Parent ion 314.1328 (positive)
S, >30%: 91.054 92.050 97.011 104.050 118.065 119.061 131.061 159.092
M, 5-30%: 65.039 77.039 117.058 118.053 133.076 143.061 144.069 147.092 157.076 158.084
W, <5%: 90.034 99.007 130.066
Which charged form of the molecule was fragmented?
[M+H]+
Elemental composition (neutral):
C17H19N3OS
Annotate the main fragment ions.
159.092 C10H11N2+, 147.092 C9H11N2+, 131.061 C8H7N2+, 119.061 C7H7N2+, 97.011 C5H5S+
Any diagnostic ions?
77.039 = phenyl
Structure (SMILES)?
CN(Cc1nc2ccccc2n1CC)C(=O)Cc1cccs1
Which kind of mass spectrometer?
Bruker timsTOF Pro 2
Energy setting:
60 eV
Collision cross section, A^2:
170.2
